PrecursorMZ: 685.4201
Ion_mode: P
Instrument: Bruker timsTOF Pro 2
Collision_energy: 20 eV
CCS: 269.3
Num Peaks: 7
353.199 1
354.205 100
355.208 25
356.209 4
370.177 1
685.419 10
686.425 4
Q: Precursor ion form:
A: [2M+Na]+
Q: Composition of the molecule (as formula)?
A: C20H29NO3
Q: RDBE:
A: 7
